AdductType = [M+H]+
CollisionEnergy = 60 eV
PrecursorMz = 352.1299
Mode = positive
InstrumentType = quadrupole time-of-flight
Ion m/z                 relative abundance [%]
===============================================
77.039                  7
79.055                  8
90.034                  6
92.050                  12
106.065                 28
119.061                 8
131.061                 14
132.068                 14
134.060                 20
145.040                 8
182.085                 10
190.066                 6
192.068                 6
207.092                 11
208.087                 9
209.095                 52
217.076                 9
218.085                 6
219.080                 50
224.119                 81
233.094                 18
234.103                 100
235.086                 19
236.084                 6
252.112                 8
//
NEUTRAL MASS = 351.1219
PRECURSOR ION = C19H18N3O4+
FRAGMENTS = 234.103 C15H12N3+; 224.119 C14H14N3+; 106.065 C7H8N+
FORMULA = C19H17N3O4
RDBE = 13
GROUPS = carboxylic acid, amide, phenol, benzene ring
SMILES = Cc1ccc(-c2nc3ccccc3nc2O)c(NC(=O)CCC(=O)O)c1
